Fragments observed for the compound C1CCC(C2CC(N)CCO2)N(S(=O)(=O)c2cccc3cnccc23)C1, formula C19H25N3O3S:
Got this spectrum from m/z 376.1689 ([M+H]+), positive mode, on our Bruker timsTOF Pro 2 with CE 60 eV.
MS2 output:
<peaks>
84.081/10
101.039/12
112.076/10
128.050/100
130.064/13
136.113/8
146.061/18
156.056/10
</peaks>
Collision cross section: 189.5
